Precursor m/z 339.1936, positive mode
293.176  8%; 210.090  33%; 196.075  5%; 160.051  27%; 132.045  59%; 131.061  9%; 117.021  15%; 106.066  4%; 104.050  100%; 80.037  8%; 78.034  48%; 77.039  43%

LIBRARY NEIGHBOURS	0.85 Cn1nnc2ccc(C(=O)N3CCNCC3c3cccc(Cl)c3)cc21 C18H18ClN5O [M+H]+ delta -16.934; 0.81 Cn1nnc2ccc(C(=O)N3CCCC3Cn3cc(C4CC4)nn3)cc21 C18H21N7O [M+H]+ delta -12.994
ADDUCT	[M+H]+
CANDIDATE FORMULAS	C18H22N6O (+2.4 ppm), C17H27ClN4O (-3.0 ppm), C18H30N2S2 (+3.8 ppm), C14H28ClFN4O2 (-6.4 ppm), C15H32ClN2O2P (-7.9 ppm); 35 CHNOPSFCl formulas within 10 ppm
FORMULA	C18H22N6O
DIAGNOSTIC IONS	77.039 = phenyl
SMILES	c12cc(C(=O)Nc3cc(CC4CCCCC4)n[nH]3)ccc1nnn2C
INSTRUMENT	Bruker timsTOF Pro 2
COLLISION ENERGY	60 eV
CCS	195.8
